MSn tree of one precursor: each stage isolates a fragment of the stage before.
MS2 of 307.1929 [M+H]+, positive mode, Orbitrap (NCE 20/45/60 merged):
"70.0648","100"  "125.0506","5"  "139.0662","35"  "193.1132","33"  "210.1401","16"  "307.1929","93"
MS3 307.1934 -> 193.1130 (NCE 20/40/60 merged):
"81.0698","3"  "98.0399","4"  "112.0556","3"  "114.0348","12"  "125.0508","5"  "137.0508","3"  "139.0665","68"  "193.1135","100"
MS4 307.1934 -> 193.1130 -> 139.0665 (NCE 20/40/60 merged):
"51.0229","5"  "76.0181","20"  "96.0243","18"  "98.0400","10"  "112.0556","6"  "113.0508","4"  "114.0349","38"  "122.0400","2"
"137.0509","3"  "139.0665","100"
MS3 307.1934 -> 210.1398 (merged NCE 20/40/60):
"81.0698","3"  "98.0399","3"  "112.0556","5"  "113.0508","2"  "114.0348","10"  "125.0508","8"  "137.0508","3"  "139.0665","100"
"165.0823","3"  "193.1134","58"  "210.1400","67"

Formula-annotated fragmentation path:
C16H24FN4O+ -(C5H10N2O)-> C11H14FN2+ -(C4H6)-> C7H8FN2+
C16H24FN4O+ -(C5H7NO)-> C11H17FN3+
Formula	C16H23FN4O
Smiles	O=C(NCC1CCCN(c2ccc(F)cn2)C1)C1CCCN1
